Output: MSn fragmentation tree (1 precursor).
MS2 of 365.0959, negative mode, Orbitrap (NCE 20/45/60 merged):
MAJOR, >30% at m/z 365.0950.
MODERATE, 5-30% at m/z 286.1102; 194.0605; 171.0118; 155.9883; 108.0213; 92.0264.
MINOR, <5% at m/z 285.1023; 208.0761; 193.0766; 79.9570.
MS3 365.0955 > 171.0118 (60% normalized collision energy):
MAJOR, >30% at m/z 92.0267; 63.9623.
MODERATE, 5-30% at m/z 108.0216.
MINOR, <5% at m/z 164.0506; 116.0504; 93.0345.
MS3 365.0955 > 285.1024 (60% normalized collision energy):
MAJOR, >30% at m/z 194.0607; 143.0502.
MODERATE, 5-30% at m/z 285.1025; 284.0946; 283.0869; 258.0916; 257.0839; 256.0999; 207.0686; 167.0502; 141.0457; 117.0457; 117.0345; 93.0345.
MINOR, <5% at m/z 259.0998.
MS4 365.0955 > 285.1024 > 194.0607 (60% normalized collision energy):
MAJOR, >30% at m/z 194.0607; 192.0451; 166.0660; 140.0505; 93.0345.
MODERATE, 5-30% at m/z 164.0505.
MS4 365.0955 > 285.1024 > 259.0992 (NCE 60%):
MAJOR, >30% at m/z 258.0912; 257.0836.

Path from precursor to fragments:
C20H17N2O3S- -(C13H10N2)-> C7H7O3S-
Give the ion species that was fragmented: [M-H]-. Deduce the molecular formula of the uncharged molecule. C20H18N2O3S. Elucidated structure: COc1ccc(S(=O)(=O)Nc2ccccc2C=Cc2ccncc2)cc1.
